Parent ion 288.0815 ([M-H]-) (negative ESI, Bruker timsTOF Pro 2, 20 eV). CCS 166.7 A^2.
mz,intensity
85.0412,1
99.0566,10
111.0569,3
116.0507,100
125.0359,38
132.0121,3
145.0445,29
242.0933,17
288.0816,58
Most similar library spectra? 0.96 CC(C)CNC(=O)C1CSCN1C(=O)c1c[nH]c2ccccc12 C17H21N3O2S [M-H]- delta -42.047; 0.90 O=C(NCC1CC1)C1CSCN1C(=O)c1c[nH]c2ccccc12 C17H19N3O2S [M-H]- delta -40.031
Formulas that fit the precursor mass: C8H14F3N3O5 (+0.8 ppm), C14H15N3O2S (+1.0 ppm), C10H18ClF2NO4 (-1.6 ppm), C12H17FNO4P (+3.0 ppm); 41 CHNOPSFCl formulas within 10 ppm
What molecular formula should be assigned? C14H15N3O2S
Formula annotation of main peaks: 242.0933 C13H12N3O2-, 145.0445 C5H9N2OS-, 125.0359 C5H5N2O2-, 116.0507 C8H6N-, 99.0566 C4H7N2O-
m/z 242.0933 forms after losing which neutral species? CH2S
Which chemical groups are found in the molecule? amide; thioether; benzene ring; indole
Structure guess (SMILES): CNC(=O)C1CSCN1C(=O)c1c[nH]c2ccccc12
